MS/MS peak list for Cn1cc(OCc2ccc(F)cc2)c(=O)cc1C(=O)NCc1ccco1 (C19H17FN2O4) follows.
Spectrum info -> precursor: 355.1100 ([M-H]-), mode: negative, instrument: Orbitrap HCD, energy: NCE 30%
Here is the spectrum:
Abundant, > 30 %: 123.0319 [C6H5NO2-], 232.0770, 246.0636 [C12H10N2O4-]. Less abundant, 5–30 %: 41.9980 [CNO-], 94.0292 [C5H4NO-], 108.0449 [C6H6NO-], 202.0426, 217.0537.
